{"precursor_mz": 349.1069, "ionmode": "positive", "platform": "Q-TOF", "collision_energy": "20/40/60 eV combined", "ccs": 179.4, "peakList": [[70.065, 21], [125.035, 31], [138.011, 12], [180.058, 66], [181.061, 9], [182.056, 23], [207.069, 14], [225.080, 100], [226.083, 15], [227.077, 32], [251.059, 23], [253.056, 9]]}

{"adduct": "[M+H]+", "neutral_mass": "348.0989", "precursor_ion": "C16H18ClN4O3+", "fragments": "225.080 C11H14ClN2O+, 180.058 C10H11ClN+, 125.035 C5H5N2O2+", "formula": "C16H17ClN4O3", "rdbe": "10", "groups": "lactam; urea; benzene ring; aryl chloride", "name": "1-[1-(2-chlorophenyl)-2-oxopiperidin-3-yl]-3-(3-methyl-1,2-oxazol-5-yl)urea", "smiles": "c1c(C)noc1NC(=O)NC1CCCN(c2ccccc2Cl)C1=O"}
